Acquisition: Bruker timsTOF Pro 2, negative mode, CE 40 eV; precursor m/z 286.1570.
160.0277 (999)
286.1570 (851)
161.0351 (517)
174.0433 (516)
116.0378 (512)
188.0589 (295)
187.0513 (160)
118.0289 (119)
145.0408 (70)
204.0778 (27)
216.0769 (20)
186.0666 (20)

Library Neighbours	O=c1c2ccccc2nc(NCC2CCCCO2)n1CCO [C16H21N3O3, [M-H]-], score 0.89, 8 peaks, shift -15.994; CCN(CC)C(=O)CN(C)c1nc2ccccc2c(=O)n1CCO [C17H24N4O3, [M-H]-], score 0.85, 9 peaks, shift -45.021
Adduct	[M-H]-
Formula	C16H21N3O2
Fragments	188.0589 C10H8N2O2-; 187.0513 C10H7N2O2-; 116.0378 C7H4N2-
Smiles	CC(CNc1nc2ccccc2c(=O)n1CCO)C1CC1
Name	2-[(2-cyclopropylpropyl)amino]-3-(2-hydroxyethyl)-3,4-dihydroquinazolin-4-one
